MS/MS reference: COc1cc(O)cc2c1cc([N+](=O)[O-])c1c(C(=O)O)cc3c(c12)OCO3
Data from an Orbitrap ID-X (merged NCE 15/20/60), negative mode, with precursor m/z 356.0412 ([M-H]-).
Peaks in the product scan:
# BIG PEAKS, > 30 %
223.0391 236.0469 266.0578 310.0479
# MID-SIZE PEAKS, 5–30 %
193.0286 195.0442 221.0235 282.0528
